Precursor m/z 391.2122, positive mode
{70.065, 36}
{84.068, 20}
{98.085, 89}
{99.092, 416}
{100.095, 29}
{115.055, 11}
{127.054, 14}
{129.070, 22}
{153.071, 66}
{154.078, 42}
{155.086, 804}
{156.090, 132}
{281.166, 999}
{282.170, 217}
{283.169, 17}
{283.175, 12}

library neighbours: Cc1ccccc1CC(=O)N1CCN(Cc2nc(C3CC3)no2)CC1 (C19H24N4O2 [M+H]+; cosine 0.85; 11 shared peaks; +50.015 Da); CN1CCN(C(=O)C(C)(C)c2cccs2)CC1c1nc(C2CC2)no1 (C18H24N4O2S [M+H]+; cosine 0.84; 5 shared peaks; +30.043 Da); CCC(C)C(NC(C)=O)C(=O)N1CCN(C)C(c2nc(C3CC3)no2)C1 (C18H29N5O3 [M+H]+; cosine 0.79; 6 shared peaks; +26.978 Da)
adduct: [M+H]+
formula: C23H26N4O2
smiles: CN1CCN(C(=O)C(C)c2ccc3ccccc3c2)CC1c1nc(C2CC2)no1
instrument: Bruker timsTOF Pro 2
collision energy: 20/40/60 eV combined
ccs: 197.5
